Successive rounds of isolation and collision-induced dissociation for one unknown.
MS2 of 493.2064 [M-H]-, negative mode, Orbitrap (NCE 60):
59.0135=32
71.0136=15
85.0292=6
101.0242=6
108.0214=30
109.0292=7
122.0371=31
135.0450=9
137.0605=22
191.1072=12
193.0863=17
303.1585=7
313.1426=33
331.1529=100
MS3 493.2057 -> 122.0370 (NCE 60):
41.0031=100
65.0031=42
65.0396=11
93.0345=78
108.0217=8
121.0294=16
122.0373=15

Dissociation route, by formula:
C25H33O10- -(C18H27O8)-> C7H6O2-
Neutral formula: C25H34O10. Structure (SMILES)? OCC1OC(OC(CCCCc2ccc(O)c(O)c2)CCc2ccc(O)c(O)c2)C(O)C(O)C1O. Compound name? Rubranoside A.
